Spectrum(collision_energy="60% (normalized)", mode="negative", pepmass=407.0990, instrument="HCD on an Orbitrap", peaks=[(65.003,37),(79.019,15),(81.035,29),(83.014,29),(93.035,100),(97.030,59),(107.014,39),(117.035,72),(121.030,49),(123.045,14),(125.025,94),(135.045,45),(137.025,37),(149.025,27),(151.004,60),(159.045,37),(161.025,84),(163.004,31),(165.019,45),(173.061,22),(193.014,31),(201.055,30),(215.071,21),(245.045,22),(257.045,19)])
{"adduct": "[M-H]-", "neutral_mass": "408.1056", "precursor_ion": "C19H19O10-", "formula": "C19H20O10", "class": "Carbohydrates and carbohydrate conjugates", "np_class": "Polyketides > Phloroglucinols", "groups": "ketone; phenol; alcohol; benzene ring", "smiles": "O=C(c1ccc(O)cc1)c1c(O)cc(O)c(C2OC(CO)C(O)C(O)C2O)c1O", "name": "Iriflophenone 3-C-glucoside", "reported_from": "Aquilaria sinensis"}
